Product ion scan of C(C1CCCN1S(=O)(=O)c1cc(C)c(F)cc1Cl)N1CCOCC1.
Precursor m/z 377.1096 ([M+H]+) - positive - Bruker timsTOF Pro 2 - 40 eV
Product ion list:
100.076 (11), 143.007 (18), 159.002 (21), 171.013 (14), 206.968 (100), 235.995 (22), 290.042 (36), 377.111 (14)
Ion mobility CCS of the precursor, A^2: 178.3
